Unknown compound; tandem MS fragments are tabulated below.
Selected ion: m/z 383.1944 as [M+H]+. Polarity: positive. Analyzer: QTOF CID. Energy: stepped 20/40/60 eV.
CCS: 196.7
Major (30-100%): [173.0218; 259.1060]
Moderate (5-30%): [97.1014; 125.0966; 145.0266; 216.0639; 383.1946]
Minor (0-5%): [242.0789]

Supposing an [M+H]+ ion, M works out to 383.1944 - 1.0073 = 382.1871 Da.
formula_candidates=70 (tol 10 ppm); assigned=C20H25F3N2O2; error=+0.8 ppm; rdbe=8
Reading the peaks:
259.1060 C12H14F3N2O+, loss of C8H12O
216.0639 C10H9F3NO+, loss of C10H17NO
173.0218 C8H4F3O+, loss of C12H22N2O
145.0266 C7H4F3+, loss of C13H22N2O2
125.0966 C8H13O+, loss of C12H13F3N2O
97.1014 C7H13+, loss of C13H13F3N2O2
Fragment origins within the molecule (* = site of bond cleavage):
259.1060 *N1CCN(C(=O)c2cccc(C(F)(F)F)c2)CC1
173.0218 *C(=O)c1cccc(C(F)(F)F)c1
145.0266 *c1cccc(C(F)(F)F)c1
125.0966 *C(=O)CC1CCCCC1
Compound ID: 2-cyclohexyl-1-{4-[3-(trifluoromethyl)benzoyl]piperazin-1-yl}ethan-1-one; molecular formula C20H25F3N2O2; SMILES C1CN(C(=O)c2cccc(C(F)(F)F)c2)CCN1C(=O)CC1CCCCC1
